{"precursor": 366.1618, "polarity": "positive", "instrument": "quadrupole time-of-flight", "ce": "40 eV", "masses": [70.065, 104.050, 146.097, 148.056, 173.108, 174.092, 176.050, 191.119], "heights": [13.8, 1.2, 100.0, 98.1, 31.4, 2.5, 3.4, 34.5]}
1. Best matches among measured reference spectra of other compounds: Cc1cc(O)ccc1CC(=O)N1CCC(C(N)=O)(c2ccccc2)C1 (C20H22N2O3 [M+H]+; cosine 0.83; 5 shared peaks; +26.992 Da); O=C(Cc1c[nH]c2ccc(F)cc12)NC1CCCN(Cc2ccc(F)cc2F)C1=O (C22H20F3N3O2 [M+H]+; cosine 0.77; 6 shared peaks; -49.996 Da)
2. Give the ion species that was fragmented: [M+H]+
3. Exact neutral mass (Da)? 365.1540
4. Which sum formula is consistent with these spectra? C21H20FN3O2
5. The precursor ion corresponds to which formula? C21H21FN3O2+
6. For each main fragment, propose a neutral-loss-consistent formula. 176.050 C10H7FNO+; 173.108 C11H13N2+; 148.056 C9H7FN+; 146.097 C10H12N+; 70.065 C4H8N+
7. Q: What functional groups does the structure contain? amide, lactam, benzene ring, indole, aryl fluoride
8. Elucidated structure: O=C(Cc1c[nH]c2ccc(F)cc12)NC1CCCN(c2ccccc2)C1=O
9. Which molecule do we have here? 2-(5-fluoro-1H-indol-3-yl)-N-(2-oxo-1-phenylpiperidin-3-yl)acetamide
